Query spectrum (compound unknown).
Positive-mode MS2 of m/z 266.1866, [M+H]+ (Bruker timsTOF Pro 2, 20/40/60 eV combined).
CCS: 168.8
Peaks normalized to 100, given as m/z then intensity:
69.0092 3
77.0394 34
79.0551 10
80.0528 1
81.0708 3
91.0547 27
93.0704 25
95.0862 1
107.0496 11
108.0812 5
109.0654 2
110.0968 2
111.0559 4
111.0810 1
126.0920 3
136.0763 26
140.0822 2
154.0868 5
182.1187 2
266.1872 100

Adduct [M+H]+ -> M = 266.1866 - 1.0073 = 265.1793 Da
Got 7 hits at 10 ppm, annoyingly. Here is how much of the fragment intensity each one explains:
C14H23N3O2 +1.1 ppm, 89%
C9H24ClN7 +4.3 ppm, 15%
C12H28NO3P -5.1 ppm, 26%
C7H20FN9O +6.9 ppm, 20%
Preferred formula C14H23N3O2 -- +1.1 ppm, RDBE 5, strongest fragment support.
Annotated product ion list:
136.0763 C8H10NO+, loss of C6H14N2O
111.0559 C5H7N2O+, loss of C9H17NO
108.0812 C7H10N+, loss of C7H14N2O2
107.0496 C7H7O+, loss of C7H17N3O
93.0704 C7H9+, loss of C7H15N3O2
91.0547 C7H7+, loss of C7H17N3O2
81.0708 C6H9+, loss of C8H15N3O2
79.0551 C6H7+, loss of C8H17N3O2
77.0394 C6H5+, loss of C8H19N3O2
Explained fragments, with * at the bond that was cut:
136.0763 *COC1CC2(CCN(*)C2)C1
111.0559 *c1nc(C(C)C)no1
108.0812 *C1CC2(CCN(*)C2)C1
Final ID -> CCOC1CC2(CCN(c3nc(C(C)C)no3)C2)C1 | C14H23N3O2
